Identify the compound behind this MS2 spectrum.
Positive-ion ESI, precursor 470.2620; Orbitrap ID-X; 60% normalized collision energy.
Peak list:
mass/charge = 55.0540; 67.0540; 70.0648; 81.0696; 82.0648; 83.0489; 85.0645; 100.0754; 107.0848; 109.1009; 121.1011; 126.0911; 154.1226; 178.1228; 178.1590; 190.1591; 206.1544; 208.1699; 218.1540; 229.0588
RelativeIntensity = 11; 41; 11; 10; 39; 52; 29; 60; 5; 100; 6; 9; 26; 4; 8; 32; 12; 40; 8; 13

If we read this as [M+H]+, the neutral should be 470.2620 - 1.0073 = 469.2547 Da.
59 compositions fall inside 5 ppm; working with C24H34F3N3O3 (-1.1 ppm; RDBE 8).
Annotated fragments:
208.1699 C13H22NO+, loss of C11H13F3N2O2
109.1009 C8H13+, loss of C16H22F3N3O3
100.0754 C5H10NO+, loss of C19H25F3N2O2
83.0489 C5H7O+, loss of C19H28F3N3O2
67.0540 C5H7+, loss of C19H28F3N3O3
Correct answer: COC1COCCC1NC1CCC(C(=O)N2CCc3ncc(C(F)(F)F)cc3C2)(C(C)C)C1 with formula C24H34F3N3O3
Molecule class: Carboxylic acids and derivatives / Amino acids, peptides, and analogues
